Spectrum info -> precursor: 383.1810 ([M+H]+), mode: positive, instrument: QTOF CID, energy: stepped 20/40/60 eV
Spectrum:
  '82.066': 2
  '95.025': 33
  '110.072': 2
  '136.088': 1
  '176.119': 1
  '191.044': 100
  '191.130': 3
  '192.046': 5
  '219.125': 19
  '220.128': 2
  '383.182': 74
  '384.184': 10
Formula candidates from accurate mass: C17H21F3N6O (+2.2 ppm), C17H24F2N6S (-3.7 ppm), C14H28ClFN6OS (+5.1 ppm), C21H28ClFO3 (+6.9 ppm); 86 CHNOPSFCl formulas within 10 ppm. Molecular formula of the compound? C17H21F3N6O. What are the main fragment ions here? 219.125 C11H15N4O+; 191.044 C7H6F3N2O+; 95.025 C4H3N2O+. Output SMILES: O=C(c1cnn(CCC(F)(F)F)c1)N1CCC(c2nncn2C2CC2)CC1.
